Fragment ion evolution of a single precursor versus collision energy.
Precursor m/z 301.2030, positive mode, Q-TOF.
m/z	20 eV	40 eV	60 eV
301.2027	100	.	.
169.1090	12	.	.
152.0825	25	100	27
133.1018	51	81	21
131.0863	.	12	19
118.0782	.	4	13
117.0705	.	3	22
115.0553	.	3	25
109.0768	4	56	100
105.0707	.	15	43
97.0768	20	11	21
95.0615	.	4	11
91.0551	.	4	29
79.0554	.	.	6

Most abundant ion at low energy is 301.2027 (C17H25N4O+); at high energy it is 109.0768 (C6H9N2+).
Ionized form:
[M+H]+
Which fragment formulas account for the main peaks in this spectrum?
169.1090 C7H13N4O+, 152.0825 C7H10N3O+, 133.1018 C10H13+, 131.0863 C10H11+, 118.0782 C9H10+, 117.0705 C9H9+, 115.0553 C9H7+, 109.0768 C6H9N2+
Empirical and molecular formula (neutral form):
C17H24N4O
SMILES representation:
Cc1cc(CNC(=O)NC(C)c2cccc(C)c2C)n(C)n1
